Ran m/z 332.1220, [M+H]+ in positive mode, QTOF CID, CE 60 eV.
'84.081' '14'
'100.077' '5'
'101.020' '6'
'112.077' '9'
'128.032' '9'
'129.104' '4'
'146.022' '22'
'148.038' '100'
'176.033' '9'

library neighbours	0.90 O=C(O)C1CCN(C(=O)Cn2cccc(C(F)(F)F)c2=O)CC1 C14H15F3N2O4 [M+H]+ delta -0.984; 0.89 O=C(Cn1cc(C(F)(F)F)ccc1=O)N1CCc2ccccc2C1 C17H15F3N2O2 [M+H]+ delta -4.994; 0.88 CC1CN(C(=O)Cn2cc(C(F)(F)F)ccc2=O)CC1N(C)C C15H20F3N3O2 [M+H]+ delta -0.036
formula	C14H16F3N3O3
fragments	176.033 C7H5F3NO+; 146.022 C6H3F3N+; 129.104 C6H13N2O+; 112.077 C6H10NO+; 100.077 C5H10NO+; 84.081 C5H10N+
rdbe	7
smiles	NC(=O)C1CCCN(C(=O)Cn2cc(C(F)(F)F)ccc2=O)C1
name	1-{2-[2-oxo-5-(trifluoromethyl)-1,2-dihydropyridin-1-yl]acetyl}piperidine-3-carboxamide
